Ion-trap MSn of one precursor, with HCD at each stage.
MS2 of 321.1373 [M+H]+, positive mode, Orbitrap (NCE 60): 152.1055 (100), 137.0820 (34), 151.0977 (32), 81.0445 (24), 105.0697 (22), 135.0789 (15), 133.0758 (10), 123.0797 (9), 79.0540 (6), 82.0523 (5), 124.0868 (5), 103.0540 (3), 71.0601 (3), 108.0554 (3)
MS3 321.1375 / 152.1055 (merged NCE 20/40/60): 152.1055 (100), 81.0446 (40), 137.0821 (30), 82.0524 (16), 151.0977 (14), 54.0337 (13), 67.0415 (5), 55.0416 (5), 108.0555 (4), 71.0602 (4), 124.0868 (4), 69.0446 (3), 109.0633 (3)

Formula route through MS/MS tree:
C15H21N4O2S+, minus C8H9O2S gives C7H12N4+
Formula	C15H20N4O2S
Smiles	Cc1ccc(S(=O)(=O)NCc2ccnc(N(C)C)n2)cc1C
